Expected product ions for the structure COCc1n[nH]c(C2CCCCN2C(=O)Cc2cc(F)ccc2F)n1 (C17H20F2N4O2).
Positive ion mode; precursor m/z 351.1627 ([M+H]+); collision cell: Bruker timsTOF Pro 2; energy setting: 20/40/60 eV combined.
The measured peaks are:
 Peak m/z  Relative
  351.164       999
   84.082       844
  197.140       832
  127.036       376
  319.137       274
  114.067       263
  148.088       211
   82.041       174
  165.114       143
  238.105        98
Ion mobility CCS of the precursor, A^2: 178.9
